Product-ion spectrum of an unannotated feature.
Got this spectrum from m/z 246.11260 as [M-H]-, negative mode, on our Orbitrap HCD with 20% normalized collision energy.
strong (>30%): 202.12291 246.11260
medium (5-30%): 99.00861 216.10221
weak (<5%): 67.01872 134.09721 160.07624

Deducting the [M-H]- adduct from the precursor gives 246.11260 + 1.0073 = 247.1199 Da.
6 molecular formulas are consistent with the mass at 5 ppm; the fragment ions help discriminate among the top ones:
C8H18N5O2P +0.3 ppm, 6%
C9H18ClN5O -0.5 ppm, 5%
C7H14FN7O2 +2.3 ppm, 6%
C14H17NO3 -3.9 ppm, 100%
m/z 99.00861 unexplained by C8H18N5O2P; explained by C14H17NO3 as C4H3O3-.
The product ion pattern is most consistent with C14H17NO3 (mass error -3.9 ppm, RDBE 7).
Fragment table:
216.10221 C13H14NO2-, loss of formaldehyde (CH2O)
202.12291 C13H16NO-, loss of carbon dioxide (CO2)
99.00861 C4H3O3-, loss of C10H13N
67.01872 C4H3O-, loss of C10H13NO2
Fragmentation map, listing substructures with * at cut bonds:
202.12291 *C1CC(=O)N(c2c(C)cc(C)cc2C)C1
99.00861 *C(=O)CC(*)C(=O)O
Result: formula C14H17NO3, SMILES Cc1cc(C)c(N2CC(C(=O)O)CC2=O)c(C)c1
